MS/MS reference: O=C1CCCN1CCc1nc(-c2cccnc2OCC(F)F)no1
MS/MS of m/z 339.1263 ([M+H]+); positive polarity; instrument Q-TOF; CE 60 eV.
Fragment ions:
68.0500  41 "C4H6N+"
69.0342  61 "C4H5O+"
70.0661  256 "C4H8N+"
86.0610  384 "C4H8NO+"
91.0298  98
92.0375  130
98.0606  589 "C5H8NO+"
107.0491  54
118.0407  198
121.0394  35 "C6H5N2O+"
133.0445  212
135.0434  1000
136.0264  47 "C6H4N2O2+"
153.0509  139
180.0569  41 "C8H7FN3O+"
200.0633  213 "C8H8F2N3O+"
CCS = 170.6
